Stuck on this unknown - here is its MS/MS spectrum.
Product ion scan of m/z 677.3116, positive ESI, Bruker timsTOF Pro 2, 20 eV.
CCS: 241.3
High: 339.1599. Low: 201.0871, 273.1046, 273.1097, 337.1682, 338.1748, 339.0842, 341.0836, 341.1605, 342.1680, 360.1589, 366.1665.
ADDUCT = [2M+H]+
FORMULA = C14H22N6O2S
SMILES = CC(C)c1cnc(S(=O)(=O)Cc2nnnn2C2CC2)n1C(C)C
